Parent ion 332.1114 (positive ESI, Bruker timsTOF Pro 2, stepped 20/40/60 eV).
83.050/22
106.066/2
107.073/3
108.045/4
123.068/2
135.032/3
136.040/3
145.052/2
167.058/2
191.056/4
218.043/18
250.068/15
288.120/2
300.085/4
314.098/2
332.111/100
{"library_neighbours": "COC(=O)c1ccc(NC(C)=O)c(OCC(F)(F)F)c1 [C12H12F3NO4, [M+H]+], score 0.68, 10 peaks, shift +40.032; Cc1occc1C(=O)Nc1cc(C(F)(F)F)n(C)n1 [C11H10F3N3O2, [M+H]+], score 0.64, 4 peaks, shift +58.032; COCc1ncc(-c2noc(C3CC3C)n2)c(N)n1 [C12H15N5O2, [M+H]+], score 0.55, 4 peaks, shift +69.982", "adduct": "[M+H]+", "formula": "C15H16F3NO4", "precursor_ion": "C15H17F3NO4+", "groups": "ester, amide, methoxy, benzene ring, trifluoromethyl", "smiles": "COC(=O)c1ccc(NC(=O)C2CCC2)c(OCC(F)(F)F)c1", "name": "methyl 4-cyclobutaneamido-3-(2,2,2-trifluoroethoxy)benzoate"}
